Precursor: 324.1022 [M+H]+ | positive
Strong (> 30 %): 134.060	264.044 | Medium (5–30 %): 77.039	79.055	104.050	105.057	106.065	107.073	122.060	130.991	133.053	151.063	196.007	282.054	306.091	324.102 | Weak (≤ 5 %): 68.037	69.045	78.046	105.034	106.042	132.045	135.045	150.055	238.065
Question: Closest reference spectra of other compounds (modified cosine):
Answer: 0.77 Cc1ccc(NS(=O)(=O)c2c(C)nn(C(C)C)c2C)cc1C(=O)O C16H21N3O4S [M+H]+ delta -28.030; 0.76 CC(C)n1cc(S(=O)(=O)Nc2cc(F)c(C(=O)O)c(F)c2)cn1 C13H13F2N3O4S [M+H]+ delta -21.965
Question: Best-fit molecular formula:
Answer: C14H17N3O4S
Question: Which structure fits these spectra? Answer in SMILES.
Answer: N(c1ccc(C(=O)O)c(C)c1)S(=O)(=O)c1cnn(C(C)C)c1
Question: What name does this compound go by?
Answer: 2-methyl-4-[1-(propan-2-yl)-1H-pyrazole-4-sulfonamido]benzoic acid
Question: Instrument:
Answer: Bruker timsTOF Pro 2
Question: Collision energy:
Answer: stepped 20/40/60 eV
Question: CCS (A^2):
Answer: 177.8
